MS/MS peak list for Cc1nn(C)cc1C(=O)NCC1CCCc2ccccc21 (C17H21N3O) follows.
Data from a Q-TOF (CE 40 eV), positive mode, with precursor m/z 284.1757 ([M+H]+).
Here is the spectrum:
91.055 (26, C7H7+), 105.071 (20, C8H9+), 115.055 (11, C9H7+), 117.071 (60, C9H9+), 123.056 (100, C6H7N2O+), 130.079 (22, C10H10+), 143.086 (12, C11H11+), 145.102 (78, C11H13+)
CCS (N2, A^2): 166.3
